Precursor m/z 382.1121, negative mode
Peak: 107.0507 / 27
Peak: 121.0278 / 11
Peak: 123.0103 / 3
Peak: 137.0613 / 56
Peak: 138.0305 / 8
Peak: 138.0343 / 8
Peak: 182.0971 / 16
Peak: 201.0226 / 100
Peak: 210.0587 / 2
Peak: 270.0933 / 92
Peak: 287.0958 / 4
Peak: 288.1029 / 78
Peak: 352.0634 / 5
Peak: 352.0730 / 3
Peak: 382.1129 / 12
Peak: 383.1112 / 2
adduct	[M-H]-
candidate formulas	C21H21NO4S (+0.6 ppm), C22H17N5S (-2.8 ppm), C19H24ClFNO2P (-6.1 ppm), C14H21ClF3N5S (+9.3 ppm), C16H27ClFNO2S2 (+9.9 ppm); 120 CHNOPSFCl formulas within 10 ppm
formula	C21H21NO4S
fragments	352.0634 C19H14NO4S-, 182.0971 C13H12N-, 121.0278 C7H5O2-, 107.0507 C7H7O-
groups	methoxy, aniline nitrogen, sulfonamide, benzene ring
smiles	COc1ccc(OC)c(S(=O)(=O)Nc2ccccc2Cc2ccccc2)c1
instrument	Bruker timsTOF Pro 2
collision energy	40 eV
ccs	186.8
